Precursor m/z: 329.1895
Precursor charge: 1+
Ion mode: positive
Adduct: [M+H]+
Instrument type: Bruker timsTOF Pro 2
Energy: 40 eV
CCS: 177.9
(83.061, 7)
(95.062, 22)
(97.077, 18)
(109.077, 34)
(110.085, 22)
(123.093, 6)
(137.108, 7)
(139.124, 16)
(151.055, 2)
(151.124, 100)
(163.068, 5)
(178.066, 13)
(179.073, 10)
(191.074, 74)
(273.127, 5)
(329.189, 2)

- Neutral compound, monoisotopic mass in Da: 328.1812
- Molecular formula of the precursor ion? C17H22FN6+
- What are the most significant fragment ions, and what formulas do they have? 191.074 C9H8FN4+; 151.124 C9H15N2+; 95.062 C5H7N2+
- What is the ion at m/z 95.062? C5H7N2+
- Identify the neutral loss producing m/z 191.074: C8H14N2
- Molecular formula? C17H21FN6
- Unsaturation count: 10
- Present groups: aniline nitrogen; benzene ring; pyrazole; aryl fluoride
- Structure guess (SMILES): Cn1cc(CNc2ccc(F)c(-c3nc[nH]n3)c2)c(C(C)(C)C)n1
- Substance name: N-[(3-tert-butyl-1-methyl-1H-pyrazol-4-yl)methyl]-4-fluoro-3-(1H-1,2,4-triazol-3-yl)aniline
